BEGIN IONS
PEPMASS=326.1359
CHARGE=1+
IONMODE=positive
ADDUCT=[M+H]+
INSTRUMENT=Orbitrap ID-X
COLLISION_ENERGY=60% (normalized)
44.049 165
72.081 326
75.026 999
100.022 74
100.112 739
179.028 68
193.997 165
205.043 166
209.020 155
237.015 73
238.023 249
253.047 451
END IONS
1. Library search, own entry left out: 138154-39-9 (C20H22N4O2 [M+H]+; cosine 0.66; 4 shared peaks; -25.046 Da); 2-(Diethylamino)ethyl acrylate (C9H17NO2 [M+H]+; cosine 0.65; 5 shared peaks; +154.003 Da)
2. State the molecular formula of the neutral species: C15H23N3OS2
3. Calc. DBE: 6
4. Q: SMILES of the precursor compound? CCN(CC)CCOc1nc(SC)nc2sc(C)c(C)c12
